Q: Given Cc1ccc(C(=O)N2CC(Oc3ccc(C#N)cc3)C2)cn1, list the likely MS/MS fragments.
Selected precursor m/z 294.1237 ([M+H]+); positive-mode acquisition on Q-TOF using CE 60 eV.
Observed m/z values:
77.0389 5 C6H5+
78.0338 8 C5H4N+
92.0498 44 C6H6N+
93.0576 100 C6H7N+
94.0652 34 C6H8N+
104.0490 3 C7H6N+
106.0534 3 C6H6N2+
106.0654 4 C7H8N+
119.0608 4 C7H7N2+
120.0451 2 C7H6NO+
120.0816 3 C8H10N+
121.0764 16 C7H9N2+
122.0609 10 C7H8NO+
131.0607 5 C8H7N2+
132.0683 3 C8H8N2+
133.0768 5 C8H9N2+
134.0481 2 C7H6N2O+
148.0637 4 C8H8N2O+
149.0714 13 C8H9N2O+
161.0715 8 C9H9N2O+
